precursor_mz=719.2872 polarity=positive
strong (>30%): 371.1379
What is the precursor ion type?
[2M+Na]+
Mass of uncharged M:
348.1485
Which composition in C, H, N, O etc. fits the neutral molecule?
C18H21FN2O4
Assign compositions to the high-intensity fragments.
371.1379 C18H21FN2NaO4+
MS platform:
Bruker timsTOF Pro 2
Collision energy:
20 eV
CCS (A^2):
244.1
